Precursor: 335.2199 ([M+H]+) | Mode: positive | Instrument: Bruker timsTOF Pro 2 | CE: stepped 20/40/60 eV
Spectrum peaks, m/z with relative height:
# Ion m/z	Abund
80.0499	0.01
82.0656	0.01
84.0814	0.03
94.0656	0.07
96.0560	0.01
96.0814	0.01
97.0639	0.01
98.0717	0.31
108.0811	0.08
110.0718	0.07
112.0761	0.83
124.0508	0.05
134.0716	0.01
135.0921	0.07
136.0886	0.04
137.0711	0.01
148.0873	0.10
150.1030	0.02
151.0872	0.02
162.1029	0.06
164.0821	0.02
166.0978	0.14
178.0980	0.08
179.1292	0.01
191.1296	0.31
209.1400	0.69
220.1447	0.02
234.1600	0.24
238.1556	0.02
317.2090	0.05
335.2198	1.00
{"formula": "C16H26N6O2", "smiles": "Cn1cnnc1CC1(O)CCCN(Cc2noc(C(C)(C)C)n2)C1"}
